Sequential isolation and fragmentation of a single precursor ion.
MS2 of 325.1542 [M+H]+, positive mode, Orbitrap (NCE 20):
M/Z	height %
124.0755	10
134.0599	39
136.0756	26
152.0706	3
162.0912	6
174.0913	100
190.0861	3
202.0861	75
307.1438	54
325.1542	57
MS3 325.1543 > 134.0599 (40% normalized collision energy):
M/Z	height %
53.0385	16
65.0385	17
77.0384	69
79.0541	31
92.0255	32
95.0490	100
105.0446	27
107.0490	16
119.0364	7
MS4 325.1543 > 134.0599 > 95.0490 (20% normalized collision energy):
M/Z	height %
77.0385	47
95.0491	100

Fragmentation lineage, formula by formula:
C19H21N2O3+ -(C11H13NO2)-> C8H8NO+ -(C2HN)-> C6H7O+
Elemental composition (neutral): C19H20N2O3. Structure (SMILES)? COc1ccccc1NC1C=CC(=O)C1Nc1ccccc1OC. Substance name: 4,5-bis(2-methoxyanilino)-2-cyclopenten-1-one.
